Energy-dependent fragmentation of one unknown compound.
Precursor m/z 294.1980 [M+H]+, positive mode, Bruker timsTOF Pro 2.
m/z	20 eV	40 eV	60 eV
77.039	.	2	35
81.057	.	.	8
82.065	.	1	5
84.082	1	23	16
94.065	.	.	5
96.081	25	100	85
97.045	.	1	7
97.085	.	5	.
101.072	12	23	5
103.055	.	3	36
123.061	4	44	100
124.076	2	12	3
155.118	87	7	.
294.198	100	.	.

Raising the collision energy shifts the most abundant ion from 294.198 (C16H25FN3O+) to 123.061 (C8H8F+).
1. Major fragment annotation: 155.118 C8H15N2O+; 124.076 C7H10NO+; 123.061 C8H8F+; 101.072 C4H9N2O+; 96.081 C6H10N+; 84.082 C5H10N+
2. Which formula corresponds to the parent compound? C16H24FN3O
3. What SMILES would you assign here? CNC(=O)CN1CCC(NCc2ccc(C)c(F)c2)CC1
